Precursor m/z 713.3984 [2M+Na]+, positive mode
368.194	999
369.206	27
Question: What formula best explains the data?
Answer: C19H27N3O3
Question: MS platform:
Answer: Bruker timsTOF Pro 2
Question: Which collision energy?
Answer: 20 eV
Question: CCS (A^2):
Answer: 251.2
